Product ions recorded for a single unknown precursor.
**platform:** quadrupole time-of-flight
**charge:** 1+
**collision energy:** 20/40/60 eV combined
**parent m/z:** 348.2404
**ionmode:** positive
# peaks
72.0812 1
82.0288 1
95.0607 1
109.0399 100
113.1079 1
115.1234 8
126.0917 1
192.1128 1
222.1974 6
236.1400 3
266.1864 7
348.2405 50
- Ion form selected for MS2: [M+H]+
- Enter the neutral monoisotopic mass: 347.2321
- Can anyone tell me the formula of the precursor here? C18H30N5O2+
- What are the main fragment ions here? 266.1864 C14H24N3O2+, 236.1400 C12H18N3O2+, 222.1974 C13H24N3+, 115.1234 C6H15N2+, 109.0399 C5H5N2O+
- What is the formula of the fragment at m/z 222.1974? C13H24N3+
- Formula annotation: C18H29N5O2
- SMILES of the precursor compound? CCN1CCN(C(=O)CC2CCN(C(=O)c3cnn(C)c3)CC2)CC1
